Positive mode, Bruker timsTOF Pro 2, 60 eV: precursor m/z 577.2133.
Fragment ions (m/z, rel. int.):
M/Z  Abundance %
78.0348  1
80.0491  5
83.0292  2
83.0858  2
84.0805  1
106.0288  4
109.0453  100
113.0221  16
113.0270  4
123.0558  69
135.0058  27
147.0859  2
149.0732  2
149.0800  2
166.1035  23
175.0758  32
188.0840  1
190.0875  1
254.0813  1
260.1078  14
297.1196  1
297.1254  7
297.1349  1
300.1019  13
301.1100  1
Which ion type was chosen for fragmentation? [2M+Na]+. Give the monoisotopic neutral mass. 277.1114. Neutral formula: C15H16FNO3. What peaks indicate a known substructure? 109.0453 = fluorobenzyl. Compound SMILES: O=C(O)C1CC1C(=O)N(Cc1cccc(F)c1)C1CC1.
